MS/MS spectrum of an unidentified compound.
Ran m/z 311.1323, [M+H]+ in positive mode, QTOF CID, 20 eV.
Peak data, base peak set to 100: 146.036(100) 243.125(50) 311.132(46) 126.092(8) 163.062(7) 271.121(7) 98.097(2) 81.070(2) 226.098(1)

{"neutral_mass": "310.1241", "formula": "C14H16F2N4O2", "rdbe": "8", "groups": "amide, pyrazole", "smiles": "O=C(NC1CCCCC1OC(F)F)c1cnn2ncccc12"}
